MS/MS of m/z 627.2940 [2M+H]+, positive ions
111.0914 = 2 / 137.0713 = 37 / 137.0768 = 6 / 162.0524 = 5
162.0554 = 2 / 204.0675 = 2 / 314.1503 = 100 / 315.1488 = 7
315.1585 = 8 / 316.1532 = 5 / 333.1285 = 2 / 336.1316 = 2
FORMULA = C17H19N3O3
GROUPS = carboxylic acid, amide, benzene ring, pyrazole
SMILES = Cc1nn(C)c(C)c1C(=O)N1CC(CC(=O)O)c2ccccc21
INSTRUMENT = Bruker timsTOF Pro 2
COLLISION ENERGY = 40 eV
CCS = 237.8
